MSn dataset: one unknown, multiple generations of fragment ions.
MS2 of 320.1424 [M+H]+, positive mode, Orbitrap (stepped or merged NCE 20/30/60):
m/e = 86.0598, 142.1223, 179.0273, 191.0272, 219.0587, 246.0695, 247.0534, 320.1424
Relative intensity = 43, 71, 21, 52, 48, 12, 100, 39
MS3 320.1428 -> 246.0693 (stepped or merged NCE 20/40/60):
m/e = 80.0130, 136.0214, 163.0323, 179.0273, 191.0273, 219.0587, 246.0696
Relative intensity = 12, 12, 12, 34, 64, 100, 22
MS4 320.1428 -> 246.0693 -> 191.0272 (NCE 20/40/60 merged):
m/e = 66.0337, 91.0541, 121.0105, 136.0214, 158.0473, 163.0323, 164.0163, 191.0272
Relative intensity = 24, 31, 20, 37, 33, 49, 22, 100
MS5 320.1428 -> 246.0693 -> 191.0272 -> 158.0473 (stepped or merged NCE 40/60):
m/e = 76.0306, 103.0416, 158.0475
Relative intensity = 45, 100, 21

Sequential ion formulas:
C16H22N3O2S+ -(C4H10O)-> C12H12N3OS+ -(C3H5N)-> C9H7N2OS+ -(HS)-> C9H6N2O+
{"formula": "C16H21N3O2S", "smiles": "O=C(CCCn1nc(-c2cccs2)ccc1=O)NC(C)CC"}
